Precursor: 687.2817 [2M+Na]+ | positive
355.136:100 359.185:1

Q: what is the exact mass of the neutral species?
332.1460
What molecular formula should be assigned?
C14H19F3N4O2
Which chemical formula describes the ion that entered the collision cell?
C28H38F6N8NaO4+
Ring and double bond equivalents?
6
Which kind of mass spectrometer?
Bruker timsTOF Pro 2
Energy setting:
40 eV
Collision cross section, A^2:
260.4
